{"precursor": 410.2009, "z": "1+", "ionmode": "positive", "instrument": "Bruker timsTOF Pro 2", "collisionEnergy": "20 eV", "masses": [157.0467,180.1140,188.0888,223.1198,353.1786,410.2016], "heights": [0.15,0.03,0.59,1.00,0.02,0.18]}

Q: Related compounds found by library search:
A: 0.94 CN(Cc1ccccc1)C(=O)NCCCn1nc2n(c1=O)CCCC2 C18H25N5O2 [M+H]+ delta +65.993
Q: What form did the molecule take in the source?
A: [M+H]+
Q: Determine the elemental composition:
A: C19H25F2N5O3
Q: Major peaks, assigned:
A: 188.0888 C9H12F2NO+, 157.0467 C8H7F2O+
Q: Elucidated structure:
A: CN(Cc1ccc(OC(F)F)cc1)C(=O)NCCCn1nc2n(c1=O)CCCC2
